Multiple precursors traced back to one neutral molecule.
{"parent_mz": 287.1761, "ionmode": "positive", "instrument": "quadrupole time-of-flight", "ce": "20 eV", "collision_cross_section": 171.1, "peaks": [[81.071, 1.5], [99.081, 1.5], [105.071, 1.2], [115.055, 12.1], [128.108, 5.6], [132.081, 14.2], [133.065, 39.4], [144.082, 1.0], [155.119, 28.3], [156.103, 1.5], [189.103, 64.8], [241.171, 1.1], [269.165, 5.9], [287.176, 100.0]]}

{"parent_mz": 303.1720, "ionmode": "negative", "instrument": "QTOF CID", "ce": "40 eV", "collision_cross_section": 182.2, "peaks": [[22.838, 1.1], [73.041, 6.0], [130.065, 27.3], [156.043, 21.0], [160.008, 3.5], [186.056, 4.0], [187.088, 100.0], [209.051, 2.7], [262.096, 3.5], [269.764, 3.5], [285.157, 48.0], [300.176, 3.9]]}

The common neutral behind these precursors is 304.1794 from 287.1761 as [M+H-H2O]+; 304.1793 from 303.1720 as [M-H]-.
Identify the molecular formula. C17H24N2O3
Fragment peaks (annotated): from the [M-H]- precursor, 187.088 C11H11N2O-; 186.056 C11H8NO2-; 130.065 C9H8N-; 73.041 C2H5N2O-
Best-matching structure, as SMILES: CC(C)CCC(=O)NCC(=O)NC1c2ccccc2CC1O
